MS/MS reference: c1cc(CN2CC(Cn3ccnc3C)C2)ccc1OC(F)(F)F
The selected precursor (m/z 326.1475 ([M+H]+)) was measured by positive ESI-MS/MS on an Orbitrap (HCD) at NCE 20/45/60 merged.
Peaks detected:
m/z = 68.9944; 82.0647; 83.0599; 109.0444; 123.0912; 131.0599; 175.0364; 198.0527; 211.0604; 239.0794; 326.1473
I = 3; 4; 4; 12; 32; 4; 89; 4; 3; 7; 100
annotation = CF3+; C5H8N+; C4H7N2+; -; C7H11N2+; C8H7N2+; C8H6F3O+; C10H7F3N+; C11H8F3N+; -; C16H19F3N3O+
